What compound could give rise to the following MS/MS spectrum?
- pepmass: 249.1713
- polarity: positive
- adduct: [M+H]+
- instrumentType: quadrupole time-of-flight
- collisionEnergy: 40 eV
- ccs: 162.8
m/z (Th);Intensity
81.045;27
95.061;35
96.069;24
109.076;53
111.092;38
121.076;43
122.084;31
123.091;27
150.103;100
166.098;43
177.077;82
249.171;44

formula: C13H20N4O
smiles: CCCCc1nc(Cn2ccnc2C(C)C)no1
